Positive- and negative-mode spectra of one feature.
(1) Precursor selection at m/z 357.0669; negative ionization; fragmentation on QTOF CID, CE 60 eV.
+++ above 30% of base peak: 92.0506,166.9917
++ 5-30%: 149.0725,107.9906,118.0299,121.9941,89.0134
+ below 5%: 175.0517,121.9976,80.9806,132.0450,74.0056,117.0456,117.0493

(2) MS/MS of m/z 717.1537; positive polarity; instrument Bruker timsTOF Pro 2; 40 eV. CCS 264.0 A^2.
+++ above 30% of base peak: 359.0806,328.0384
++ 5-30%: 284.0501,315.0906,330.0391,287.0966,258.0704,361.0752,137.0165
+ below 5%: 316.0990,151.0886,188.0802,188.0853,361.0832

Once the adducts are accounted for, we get 358.0742 from 357.0669 as [M-H]-; 358.0732 from 717.1537 as [2M+H]+.
Formula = C16H14N4O4S
Fragments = from the [M-H]- precursor, 166.9917 C6H3N2O2S-, 149.0725 C8H9N2O-, 121.9941 C5H2N2S-, 118.0299 C7H4NO-, 92.0506 C6H6N-
Smiles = CNC(=O)c1ccc(NC(=O)Cn2c(-c3cccs3)noc2=O)cc1
